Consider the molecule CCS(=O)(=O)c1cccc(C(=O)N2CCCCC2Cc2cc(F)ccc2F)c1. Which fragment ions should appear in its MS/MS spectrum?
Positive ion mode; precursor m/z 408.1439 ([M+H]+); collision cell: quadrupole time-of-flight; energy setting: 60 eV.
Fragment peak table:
HIGH | 197.028 [C9H9O3S+],127.036 [C7H5F2+],141.001,168.997 [C7H5O3S+]
MID | 169.033,153.052 [C9H7F2+],122.991,104.026
Collision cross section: 188.5
